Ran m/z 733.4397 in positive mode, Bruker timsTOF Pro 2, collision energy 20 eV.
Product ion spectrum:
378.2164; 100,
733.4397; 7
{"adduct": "[2M+Na]+", "formula": "C21H29N3O2", "rdbe": "9"}
